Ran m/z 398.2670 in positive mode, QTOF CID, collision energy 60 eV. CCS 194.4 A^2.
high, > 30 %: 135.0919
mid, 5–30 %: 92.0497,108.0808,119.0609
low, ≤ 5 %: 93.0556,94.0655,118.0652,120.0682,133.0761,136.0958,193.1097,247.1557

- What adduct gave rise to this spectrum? [M+H]+
- Possible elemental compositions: C21H31N7O (+1.8 ppm), C20H35N3O5 (+5.2 ppm), C16H37FN5O3P (-5.2 ppm); 36 CHNOPSFCl formulas within 10 ppm
- Deduce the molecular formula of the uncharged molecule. C21H31N7O
- Give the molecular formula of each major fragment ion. 247.1557 C13H19N4O+; 135.0919 C8H11N2+; 120.0682 C7H8N2+; 119.0609 C7H7N2+; 92.0497 C6H6N+
- Index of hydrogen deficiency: 10
- Connectivity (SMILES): N1(c2cc(N3CCOCC3)ncn2)CCCC(NCc2cnccc2N(C)C)C1
- Compound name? N,N-dimethyl-3-[({1-[6-(morpholin-4-yl)pyrimidin-4-yl]piperidin-3-yl}amino)methyl]pyridin-4-amine
